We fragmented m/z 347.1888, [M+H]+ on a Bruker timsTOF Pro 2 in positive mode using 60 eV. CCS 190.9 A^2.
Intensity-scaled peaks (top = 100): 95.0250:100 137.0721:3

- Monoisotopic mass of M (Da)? 346.1805
- Which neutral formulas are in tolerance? C11H23FN10S (+1.0 ppm), C18H23FN4O2 (+2.9 ppm), C14H28F2O7 (+3.5 ppm), C21H22N4O (+6.2 ppm), C9H27ClN8O4 (-8.2 ppm); 42 CHNOPSFCl formulas within 10 ppm
- Formula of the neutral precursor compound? C18H23FN4O2
- Structure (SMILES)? COc1cc(N2CCN(C(=O)c3cnn(C(C)C)c3)CC2)ccc1F
